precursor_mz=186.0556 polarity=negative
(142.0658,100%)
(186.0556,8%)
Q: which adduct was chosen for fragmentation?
[M-H]-
Possible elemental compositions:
C6H10ClN5 (+2.2 ppm), C11H9NO2 (-2.4 ppm), C6H9F4NO (+4.5 ppm)
State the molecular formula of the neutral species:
C11H9NO2
Which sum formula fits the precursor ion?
C11H8NO2-
Determine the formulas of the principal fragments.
142.0658 C10H8N-
IHD?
8
Elucidated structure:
Cc1c(C(=O)O)cnc2ccccc12
Molecule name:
4-methylquinoline-3-carboxylic acid
Which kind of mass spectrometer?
Orbitrap ID-X, MSn scans merged into one pseudo-MS2
CE:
NCE 15/20/40/60 merged
